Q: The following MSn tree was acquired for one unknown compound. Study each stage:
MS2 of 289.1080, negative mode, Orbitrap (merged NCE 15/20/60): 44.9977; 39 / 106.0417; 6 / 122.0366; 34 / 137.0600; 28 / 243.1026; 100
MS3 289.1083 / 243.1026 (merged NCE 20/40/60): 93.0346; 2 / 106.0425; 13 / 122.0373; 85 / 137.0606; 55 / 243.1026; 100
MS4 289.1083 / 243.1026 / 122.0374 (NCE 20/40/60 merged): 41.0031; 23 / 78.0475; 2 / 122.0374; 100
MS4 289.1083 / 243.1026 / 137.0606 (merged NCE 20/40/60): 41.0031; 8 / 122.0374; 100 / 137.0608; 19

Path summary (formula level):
C16H17O5-, minus CH2O2 gives C15H15O3-, minus C8H9O gives C7H6O2-
C16H17O5-, minus CH2O2 gives C15H15O3-, minus C7H6O gives C8H9O2-
ADDUCT: [M+HCOO]-
FORMULA: C15H16O3
CLASS: Stilbenes
NP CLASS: Shikimates and Phenylpropanoids / Stilbenoids
SMILES: COc1cc(O)cc(CCc2ccccc2O)c1
NAME: Batatasin IV
